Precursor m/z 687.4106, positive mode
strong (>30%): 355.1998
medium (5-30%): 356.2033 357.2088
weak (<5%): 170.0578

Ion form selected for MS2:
[2M+Na]+
Proposed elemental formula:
C19H28N2O3
What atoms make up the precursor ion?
C38H56N4NaO6+
Annotate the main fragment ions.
355.1998 C19H28N2NaO3+; 170.0578 C9H9NNaO+
Key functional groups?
amide, methoxy, benzene ring
Annotated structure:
CCCNC(=O)C1(NC(=O)Cc2ccccc2OC)CCCCC1
Instrument:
Bruker timsTOF Pro 2
Energy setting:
60 eV
Collision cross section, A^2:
266.5
